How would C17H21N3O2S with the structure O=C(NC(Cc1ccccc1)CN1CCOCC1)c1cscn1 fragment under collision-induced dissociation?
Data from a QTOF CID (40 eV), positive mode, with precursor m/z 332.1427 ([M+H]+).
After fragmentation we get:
91.055 70; 105.070 9; 111.002 37; 111.986 59; 115.055 9; 117.071 100; 129.012 9; 245.075 35
